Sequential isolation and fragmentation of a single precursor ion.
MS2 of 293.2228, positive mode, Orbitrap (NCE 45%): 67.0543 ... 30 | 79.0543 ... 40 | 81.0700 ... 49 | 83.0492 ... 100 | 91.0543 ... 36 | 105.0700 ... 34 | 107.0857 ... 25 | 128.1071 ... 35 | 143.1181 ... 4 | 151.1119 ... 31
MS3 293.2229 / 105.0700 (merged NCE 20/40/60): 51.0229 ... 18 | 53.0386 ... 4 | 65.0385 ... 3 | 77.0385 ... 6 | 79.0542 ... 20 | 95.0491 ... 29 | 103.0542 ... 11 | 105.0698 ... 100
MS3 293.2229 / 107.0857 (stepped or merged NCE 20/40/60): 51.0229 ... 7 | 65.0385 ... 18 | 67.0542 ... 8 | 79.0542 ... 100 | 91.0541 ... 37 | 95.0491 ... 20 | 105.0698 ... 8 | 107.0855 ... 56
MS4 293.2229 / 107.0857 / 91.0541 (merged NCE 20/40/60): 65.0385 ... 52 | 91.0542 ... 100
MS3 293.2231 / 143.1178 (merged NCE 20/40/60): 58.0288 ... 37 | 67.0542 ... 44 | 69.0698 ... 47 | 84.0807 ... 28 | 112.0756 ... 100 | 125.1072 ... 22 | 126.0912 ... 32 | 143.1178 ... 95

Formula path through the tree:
C17H29N2O2+, minus C9H20N2O2 gives C8H9+
C17H29N2O2+, minus C9H18N2O2 gives C8H11+, minus CH4 gives C7H7+
C17H29N2O2+, minus C10H14O gives C7H15N2O+
{"adduct": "[M+H]+", "formula": "C17H28N2O2", "smiles": "CNC(=O)C1CCCC1NC1C2CCOC2C12CCCC2"}
